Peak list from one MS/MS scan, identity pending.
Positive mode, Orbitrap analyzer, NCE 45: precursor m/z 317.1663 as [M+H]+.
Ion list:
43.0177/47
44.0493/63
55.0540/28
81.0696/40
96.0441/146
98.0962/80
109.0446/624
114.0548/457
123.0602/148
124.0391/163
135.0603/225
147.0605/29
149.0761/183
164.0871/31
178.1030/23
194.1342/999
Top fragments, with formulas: 194.1342 C12H17FN+, 149.0761 C10H10F+, 135.0603 C9H8F+, 124.0391 C6H6NO2+, 123.0602 C8H8F+, 109.0446 C7H6F+, 98.0962 C6H12N+, 96.0441 C5H6NO+. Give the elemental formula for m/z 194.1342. C12H17FN+. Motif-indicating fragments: 109.0446 = fluorobenzyl. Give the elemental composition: C18H21FN2O2. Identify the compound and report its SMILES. Cc1cc(CC(=O)N2CCCC(c3ccc(F)cc3)CC2)no1.
